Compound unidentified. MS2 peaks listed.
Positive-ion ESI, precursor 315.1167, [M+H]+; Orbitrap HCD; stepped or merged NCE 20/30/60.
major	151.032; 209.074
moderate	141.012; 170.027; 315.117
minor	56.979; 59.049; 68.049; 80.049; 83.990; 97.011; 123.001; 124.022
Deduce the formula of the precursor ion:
C17H19N2O2S+
Write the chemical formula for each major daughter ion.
209.074 C10H13N2OS+; 151.032 C7H7N2S+; 141.012 C5H5N2OS+
m/z 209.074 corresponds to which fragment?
C10H13N2OS+
Molecular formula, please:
C17H18N2O2S
Which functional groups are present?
amide, benzene ring, thiazole
Propose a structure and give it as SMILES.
CC1COc2ccccc2CN1C(=O)c1csc(C2CC2)n1
